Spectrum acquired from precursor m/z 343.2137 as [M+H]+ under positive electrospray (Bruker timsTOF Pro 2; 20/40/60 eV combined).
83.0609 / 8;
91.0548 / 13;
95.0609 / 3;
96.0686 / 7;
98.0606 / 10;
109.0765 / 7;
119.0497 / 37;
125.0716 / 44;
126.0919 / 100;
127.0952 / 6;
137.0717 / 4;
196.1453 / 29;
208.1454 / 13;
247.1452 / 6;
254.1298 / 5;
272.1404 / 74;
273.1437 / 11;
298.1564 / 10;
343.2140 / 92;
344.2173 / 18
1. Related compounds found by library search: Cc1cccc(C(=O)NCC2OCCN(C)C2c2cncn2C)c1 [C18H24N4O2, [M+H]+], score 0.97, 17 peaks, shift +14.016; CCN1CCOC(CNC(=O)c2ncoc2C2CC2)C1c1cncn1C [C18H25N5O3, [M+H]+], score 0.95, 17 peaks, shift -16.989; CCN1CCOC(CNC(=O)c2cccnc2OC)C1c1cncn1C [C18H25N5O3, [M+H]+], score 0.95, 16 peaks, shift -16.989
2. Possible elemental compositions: C11H28ClFN8O (+1.6 ppm), C19H26N4O2 (+2.5 ppm), C18H31ClN2O2 (-2.9 ppm), C15H31FO7 (+3.0 ppm), C14H26F4N4O (+6.3 ppm); 33 CHNOPSFCl formulas within 10 ppm
3. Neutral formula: C19H26N4O2
4. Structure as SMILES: CCN1CCOC(CNC(=O)c2cccc(C)c2)C1c1cncn1C
